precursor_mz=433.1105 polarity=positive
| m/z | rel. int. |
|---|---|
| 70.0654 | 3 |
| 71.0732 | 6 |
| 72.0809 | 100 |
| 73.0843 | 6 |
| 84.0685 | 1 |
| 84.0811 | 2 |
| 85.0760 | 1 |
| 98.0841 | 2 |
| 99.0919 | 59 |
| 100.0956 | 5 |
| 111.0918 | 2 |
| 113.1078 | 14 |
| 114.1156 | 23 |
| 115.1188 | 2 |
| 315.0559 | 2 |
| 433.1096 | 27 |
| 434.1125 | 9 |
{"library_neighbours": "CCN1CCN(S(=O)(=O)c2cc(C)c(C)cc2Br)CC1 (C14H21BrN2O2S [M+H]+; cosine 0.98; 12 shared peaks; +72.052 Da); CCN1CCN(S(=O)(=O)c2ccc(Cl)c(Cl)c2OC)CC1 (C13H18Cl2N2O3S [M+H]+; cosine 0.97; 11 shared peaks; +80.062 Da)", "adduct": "[M+H]+", "candidate_formulas": "C16H19F6N2O3P (-1.2 ppm), C20H21ClN4O3S (+2.2 ppm), C9H21Cl2F3N8O4 (+4.0 ppm); 293 CHNOPSFCl formulas within 10 ppm", "formula": "C20H21ClN4O3S", "fragments": "114.1156 C6H14N2+; 113.1078 C6H13N2+; 99.0919 C5H11N2+; 72.0809 C4H10N+; 71.0732 C4H9N+", "smiles": "CCN1CCN(S(=O)(=O)c2ccc(Cl)c(C(=O)Nc3cccc(C#N)c3)c2)CC1", "name": "2-chloro-N-(3-cyanophenyl)-5-[(4-ethylpiperazin-1-yl)sulfonyl]benzamide", "instrument": "Bruker timsTOF Pro 2", "collision_energy": "40 eV", "ccs": "191.6"}
